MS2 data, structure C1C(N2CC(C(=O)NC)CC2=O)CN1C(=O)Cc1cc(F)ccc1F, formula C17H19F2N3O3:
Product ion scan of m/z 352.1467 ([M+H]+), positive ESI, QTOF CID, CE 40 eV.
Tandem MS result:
96.081	24	C6H10N+
114.055	26	C5H8NO2+
122.061	18	C7H8NO+
126.055	100	C6H8NO2+
127.036	36	C7H5F2+
140.071	41
181.098	30	C9H13N2O2+
199.108	45
